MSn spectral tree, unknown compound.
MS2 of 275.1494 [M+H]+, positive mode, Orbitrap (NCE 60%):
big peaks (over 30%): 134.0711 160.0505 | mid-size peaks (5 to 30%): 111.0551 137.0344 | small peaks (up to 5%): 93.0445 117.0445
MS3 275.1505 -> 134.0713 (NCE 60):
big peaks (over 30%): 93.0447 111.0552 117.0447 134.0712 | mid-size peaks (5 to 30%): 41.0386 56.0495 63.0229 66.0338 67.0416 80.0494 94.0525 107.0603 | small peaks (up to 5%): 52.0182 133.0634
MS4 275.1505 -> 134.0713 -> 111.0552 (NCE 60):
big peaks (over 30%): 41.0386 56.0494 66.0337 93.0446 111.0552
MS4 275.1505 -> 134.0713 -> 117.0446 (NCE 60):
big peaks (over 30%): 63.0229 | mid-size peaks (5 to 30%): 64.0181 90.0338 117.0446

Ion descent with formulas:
C14H19N4O2+ -(C7H11NO2)-> C7H8N3+ -(H3N)-> C7H5N2+
{"formula": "C14H18N4O2", "smiles": "CC1(NC(=O)Nc2ccn3ccnc3c2)CCCOC1"}
